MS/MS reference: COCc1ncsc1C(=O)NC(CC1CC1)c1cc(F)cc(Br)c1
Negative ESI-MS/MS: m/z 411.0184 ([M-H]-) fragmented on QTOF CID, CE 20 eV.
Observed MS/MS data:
big peaks: 411.0197 / 281.9935 / 128.0182. mid-size peaks: 101.0075. small peaks: 80.0503 / 78.9189.
